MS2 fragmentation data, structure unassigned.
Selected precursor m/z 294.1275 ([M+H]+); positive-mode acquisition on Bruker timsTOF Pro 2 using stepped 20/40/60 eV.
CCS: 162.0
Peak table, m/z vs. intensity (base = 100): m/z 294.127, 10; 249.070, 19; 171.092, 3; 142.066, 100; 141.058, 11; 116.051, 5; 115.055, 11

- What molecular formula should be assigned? C14H19N3O2S
- SMILES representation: CN(C)S(=O)(=O)CCNCc1cccc2cccnc12
- Chemical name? N,N-dimethyl-2-{[(quinolin-8-yl)methyl]amino}ethane-1-sulfonamide
